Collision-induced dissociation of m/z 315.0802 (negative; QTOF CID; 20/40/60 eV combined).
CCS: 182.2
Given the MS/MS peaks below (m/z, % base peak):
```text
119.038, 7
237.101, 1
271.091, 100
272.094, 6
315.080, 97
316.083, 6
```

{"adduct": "[M-H]-", "neutral_mass": "316.0882", "formula": "C16H16N2O3S", "neutral_losses": "CO2 (carbon dioxide) to 271.091", "smiles": "O=C(O)c1cccc(C(=O)NC2(c3nccs3)CCCC2)c1"}
